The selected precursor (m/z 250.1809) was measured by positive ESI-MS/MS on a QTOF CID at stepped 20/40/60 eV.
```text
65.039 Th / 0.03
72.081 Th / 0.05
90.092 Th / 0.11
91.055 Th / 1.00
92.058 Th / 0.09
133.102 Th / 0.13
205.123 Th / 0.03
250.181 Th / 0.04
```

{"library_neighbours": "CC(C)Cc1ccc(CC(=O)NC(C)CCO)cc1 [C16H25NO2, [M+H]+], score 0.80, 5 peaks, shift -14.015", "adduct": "[M+H]+", "neutral_mass": "249.1729", "formula": "C15H23NO2", "diagnostic_ions": "91.055 = benzyl/tropylium", "smiles": "CCCC(C(=O)N(CC)CCO)c1ccccc1"}
